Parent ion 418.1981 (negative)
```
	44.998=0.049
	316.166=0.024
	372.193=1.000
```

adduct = [M+HCOO]-
formula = C20H27N3O4
fragments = 372.193 C20H26N3O4-
smiles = C(=O)(NC1CC(=O)N(c2cccc(OC)c2)C1)C1CCCCN1C(=O)CC
instrument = Orbitrap ID-X
collision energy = NCE 15
